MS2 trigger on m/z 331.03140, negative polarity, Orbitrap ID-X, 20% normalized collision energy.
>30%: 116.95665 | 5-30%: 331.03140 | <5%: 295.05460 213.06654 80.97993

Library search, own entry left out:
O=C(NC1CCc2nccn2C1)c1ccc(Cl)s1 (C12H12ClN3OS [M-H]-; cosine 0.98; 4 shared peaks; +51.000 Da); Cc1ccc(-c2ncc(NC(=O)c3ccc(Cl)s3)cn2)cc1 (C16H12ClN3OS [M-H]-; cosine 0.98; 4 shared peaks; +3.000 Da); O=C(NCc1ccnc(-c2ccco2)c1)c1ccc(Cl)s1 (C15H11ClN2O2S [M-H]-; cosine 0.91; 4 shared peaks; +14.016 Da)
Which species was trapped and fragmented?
[M-H]-
Write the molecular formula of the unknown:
C16H13ClN2O2S
Q: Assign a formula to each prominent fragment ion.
295.05460 C16H11N2O2S-, 116.95665 C4H2ClS-
Inferred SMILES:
Cc1coc(-c2cc(NC(=O)c3ccc(Cl)s3)ccc2C)n1
